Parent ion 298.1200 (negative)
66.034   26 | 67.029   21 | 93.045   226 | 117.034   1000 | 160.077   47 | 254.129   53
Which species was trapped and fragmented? [M-H]-. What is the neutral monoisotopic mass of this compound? 299.1270. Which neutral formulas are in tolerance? C16H17N3O3 (+1.0 ppm), C8H21N5O5S (+3.1 ppm), C11H18ClN7O (+3.8 ppm), C9H22FN5OS2 (+7.7 ppm), C12H13N9O (+9.9 ppm); 32 CHNOPSFCl formulas within 10 ppm. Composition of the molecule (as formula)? C16H17N3O3. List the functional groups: carboxylic acid; tertiary amine; benzene ring; furan; pyrazole. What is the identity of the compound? 3-({methyl[2-(1H-pyrazol-1-yl)ethyl]amino}methyl)-1-benzofuran-2-carboxylic acid. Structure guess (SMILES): CN(CCn1cccn1)Cc1c(C(=O)O)oc2ccccc12. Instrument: Bruker timsTOF Pro 2. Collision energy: 20/40/60 eV combined. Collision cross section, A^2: 180.7.
